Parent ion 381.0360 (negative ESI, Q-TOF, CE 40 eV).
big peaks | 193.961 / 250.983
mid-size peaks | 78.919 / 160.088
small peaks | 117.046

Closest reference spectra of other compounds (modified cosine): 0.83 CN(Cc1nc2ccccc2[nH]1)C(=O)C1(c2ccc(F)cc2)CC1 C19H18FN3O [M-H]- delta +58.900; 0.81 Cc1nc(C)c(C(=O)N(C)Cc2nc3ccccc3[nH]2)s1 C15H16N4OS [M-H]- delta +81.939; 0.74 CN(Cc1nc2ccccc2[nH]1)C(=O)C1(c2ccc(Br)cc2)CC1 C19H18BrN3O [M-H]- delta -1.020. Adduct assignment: [M-H]-. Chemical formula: C18H15BrN4O. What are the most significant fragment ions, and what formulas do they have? 250.983 C10H8BrN2O-, 193.961 C8H5BrN-, 160.088 C9H10N3-, 78.919 Br-. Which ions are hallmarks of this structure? 78.919 = bromide. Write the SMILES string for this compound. CN(Cc1nc2ccccc2[nH]1)C(=O)c1cc2cc(Br)ccc2[nH]1.
